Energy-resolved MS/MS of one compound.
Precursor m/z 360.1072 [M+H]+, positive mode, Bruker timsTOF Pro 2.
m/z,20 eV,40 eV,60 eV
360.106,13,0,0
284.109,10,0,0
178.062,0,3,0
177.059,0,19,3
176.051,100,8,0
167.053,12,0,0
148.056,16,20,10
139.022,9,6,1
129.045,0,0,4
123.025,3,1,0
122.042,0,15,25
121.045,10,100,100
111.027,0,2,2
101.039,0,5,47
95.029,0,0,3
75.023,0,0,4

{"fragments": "176.051 C10H7FNO+; 167.053 C9H11OS+; 148.056 C9H7FN+; 101.039 C8H5+", "formula": "C19H18FNO3S", "smiles": "Cc1ccccc1OCCS(=O)Cc1coc(-c2ccc(F)cc2)n1"}
